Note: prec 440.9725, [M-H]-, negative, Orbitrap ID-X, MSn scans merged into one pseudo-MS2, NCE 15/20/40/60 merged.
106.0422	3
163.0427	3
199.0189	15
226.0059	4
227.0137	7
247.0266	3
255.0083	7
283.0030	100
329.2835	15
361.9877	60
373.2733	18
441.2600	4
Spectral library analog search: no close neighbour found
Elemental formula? C17H12Cl2N2O6S
What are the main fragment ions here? 283.0030 C10H7N2O6S-; 255.0083 C9H7N2O5S-
SMILES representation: c1(Cl)cc(Cl)ccc1C(=O)c1oc2cc(OS(C)(=O)=O)ccc2c1NC(N)=O
Identified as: Lirimilast
